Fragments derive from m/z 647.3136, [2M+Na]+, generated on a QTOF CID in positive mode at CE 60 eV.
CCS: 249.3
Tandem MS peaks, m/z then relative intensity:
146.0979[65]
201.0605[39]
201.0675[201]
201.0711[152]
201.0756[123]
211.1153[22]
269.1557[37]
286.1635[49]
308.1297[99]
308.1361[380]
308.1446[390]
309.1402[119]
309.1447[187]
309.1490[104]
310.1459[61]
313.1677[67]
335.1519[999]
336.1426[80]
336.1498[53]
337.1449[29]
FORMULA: C14H24N4O2S
SMILES: CCc1nn(C)c(CC)c1S(=O)(=O)NC(C#N)C(C)(C)C
